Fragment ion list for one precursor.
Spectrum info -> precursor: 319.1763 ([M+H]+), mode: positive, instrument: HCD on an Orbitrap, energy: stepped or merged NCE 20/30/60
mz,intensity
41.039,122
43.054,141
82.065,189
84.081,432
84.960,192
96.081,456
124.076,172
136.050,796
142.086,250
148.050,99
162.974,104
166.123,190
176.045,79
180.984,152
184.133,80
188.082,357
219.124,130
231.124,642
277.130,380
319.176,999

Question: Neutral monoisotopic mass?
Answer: 318.1692
Question: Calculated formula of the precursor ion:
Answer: C16H23N4O3+
Question: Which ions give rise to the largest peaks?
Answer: 231.124 C12H15N4O+, 136.050 C6H6N3O+, 96.081 C6H10N+
Question: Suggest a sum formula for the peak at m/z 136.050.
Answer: C6H6N3O+
Question: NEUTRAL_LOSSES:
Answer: C4H8O2 (C4H8O2) to 231.124
Question: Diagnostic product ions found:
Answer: 84.081 = tetrahydropyridinium (piperidine type)
Question: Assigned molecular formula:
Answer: C16H22N4O3
Question: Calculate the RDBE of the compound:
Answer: 8
Question: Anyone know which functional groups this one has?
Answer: amide; pyridine; piperidine; imidazole
Question: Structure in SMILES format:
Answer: C1CN(C(=O)COCCC)CCC1n1c(=O)[nH]c2cccnc21
